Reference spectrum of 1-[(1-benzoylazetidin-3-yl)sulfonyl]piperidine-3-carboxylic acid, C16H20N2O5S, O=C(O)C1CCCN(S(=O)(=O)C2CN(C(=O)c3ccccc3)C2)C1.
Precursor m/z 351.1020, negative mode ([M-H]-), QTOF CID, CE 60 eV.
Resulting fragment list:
(63.963,100),(64.971,56),(77.040,50),(120.045,30),(133.068,26),(146.060,30),(148.044,31),(160.078,31)
CCS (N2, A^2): 180.8
